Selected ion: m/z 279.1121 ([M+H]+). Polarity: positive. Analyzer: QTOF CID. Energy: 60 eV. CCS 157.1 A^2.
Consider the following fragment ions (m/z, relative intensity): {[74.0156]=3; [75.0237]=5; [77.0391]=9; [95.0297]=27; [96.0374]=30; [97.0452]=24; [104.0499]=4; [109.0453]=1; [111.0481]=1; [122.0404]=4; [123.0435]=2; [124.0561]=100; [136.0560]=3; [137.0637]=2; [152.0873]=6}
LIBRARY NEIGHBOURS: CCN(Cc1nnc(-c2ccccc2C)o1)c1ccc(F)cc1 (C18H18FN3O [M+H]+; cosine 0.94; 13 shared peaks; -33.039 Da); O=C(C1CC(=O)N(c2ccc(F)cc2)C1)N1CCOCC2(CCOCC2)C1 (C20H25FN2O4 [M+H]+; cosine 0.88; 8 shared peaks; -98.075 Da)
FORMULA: C12H14F4N2O
FRAGMENTS: 124.0561 C7H7FN+; 96.0374 C6H5F+; 95.0297 C6H4F+
DIAGNOSTIC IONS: 77.0391 = phenyl
SMILES: CCN(CC(=O)NCC(F)(F)F)c1cccc(F)c1
